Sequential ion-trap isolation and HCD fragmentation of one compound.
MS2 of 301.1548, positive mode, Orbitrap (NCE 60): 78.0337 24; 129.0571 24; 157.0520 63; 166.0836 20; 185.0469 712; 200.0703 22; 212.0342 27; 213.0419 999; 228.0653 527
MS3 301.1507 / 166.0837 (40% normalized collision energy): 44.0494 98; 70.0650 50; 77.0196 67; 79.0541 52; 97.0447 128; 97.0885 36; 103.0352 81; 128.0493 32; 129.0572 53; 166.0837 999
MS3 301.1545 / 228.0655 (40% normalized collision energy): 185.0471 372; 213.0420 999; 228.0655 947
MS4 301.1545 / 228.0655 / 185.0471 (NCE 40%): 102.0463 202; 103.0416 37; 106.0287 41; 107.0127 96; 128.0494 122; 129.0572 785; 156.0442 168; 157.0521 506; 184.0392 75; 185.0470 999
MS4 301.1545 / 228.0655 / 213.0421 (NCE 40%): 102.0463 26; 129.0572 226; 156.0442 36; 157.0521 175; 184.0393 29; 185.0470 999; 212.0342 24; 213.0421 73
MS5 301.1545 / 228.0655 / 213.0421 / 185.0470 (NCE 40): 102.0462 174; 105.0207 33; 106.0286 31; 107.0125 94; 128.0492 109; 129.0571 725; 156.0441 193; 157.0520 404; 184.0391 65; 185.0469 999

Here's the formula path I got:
C17H21N2O3+, minus C4H11N gives C13H10NO3+, minus C2H3O gives C11H7NO2+
C17H21N2O3+, minus C4H11N gives C13H10NO3+, minus CH3 gives C12H7NO3+, minus CO gives C11H7NO2+
{"adduct": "[M+H]+", "formula": "C17H20N2O3", "smiles": "O(c1ccccc1OC)c1ncccc1C(=O)N(CC)CC"}
